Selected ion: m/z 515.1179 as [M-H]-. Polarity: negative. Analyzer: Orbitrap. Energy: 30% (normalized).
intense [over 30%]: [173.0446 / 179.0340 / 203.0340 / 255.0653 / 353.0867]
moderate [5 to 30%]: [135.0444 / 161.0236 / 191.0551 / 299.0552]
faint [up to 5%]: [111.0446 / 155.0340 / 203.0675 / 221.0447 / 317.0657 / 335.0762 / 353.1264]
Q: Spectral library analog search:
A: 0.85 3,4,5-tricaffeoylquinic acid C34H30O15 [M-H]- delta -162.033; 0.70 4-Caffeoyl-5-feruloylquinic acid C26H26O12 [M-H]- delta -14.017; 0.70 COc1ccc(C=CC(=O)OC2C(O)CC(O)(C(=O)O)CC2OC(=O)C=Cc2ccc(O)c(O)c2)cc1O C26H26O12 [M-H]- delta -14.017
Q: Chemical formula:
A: C25H24O12
Q: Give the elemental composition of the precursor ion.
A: C25H23O12-
Q: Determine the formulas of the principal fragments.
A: 353.0867 C16H17O9-, 255.0653 C15H11O4-, 203.0340 C11H7O4-, 179.0340 C9H7O4-, 173.0446 C7H9O5-
Q: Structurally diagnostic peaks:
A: 191.0551 = quinate, 179.0340 = caffeate
Q: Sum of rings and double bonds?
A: 14
Q: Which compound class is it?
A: Organic oxygen compounds / Organooxygen compounds
Q: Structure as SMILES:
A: O=C(C=Cc1ccc(O)c(O)c1)OC1C(O)CC(OC(=O)C=Cc2ccc(O)c(O)c2)(C(=O)O)CC1O
Q: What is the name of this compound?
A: 1,4-Dicaffeoylquinic acid
